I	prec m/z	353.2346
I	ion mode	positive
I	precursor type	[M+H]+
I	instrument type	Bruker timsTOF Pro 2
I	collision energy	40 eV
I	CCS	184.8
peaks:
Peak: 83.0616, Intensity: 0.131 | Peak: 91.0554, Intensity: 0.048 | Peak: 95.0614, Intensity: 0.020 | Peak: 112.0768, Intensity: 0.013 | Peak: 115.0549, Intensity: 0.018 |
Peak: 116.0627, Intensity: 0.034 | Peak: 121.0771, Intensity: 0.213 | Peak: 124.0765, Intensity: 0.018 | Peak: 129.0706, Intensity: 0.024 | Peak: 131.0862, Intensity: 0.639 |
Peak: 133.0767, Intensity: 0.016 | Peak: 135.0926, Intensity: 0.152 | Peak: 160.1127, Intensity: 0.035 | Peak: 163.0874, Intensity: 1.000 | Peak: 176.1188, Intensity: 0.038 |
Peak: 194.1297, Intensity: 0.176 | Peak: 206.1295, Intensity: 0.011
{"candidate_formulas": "C21H28N4O (+2.9 ppm), C11H26F2N10O (+4.0 ppm), C18H34F2O2S (+7.3 ppm), C14H33N4O4P (+9.6 ppm); 26 CHNOPSFCl formulas within 10 ppm", "formula": "C21H28N4O", "fragments": "194.1297 C10H16N3O+; 176.1188 C10H14N3+; 163.0874 C9H11N2O+; 135.0926 C8H11N2+; 131.0862 C10H11+; 121.0771 C7H9N2+; 91.0554 C7H7+; 83.0616 C4H7N2+", "smiles": "C1CC(CNCc2cccc(C3CC3)c2)C(c2nccn2C)N(C)C1=O"}
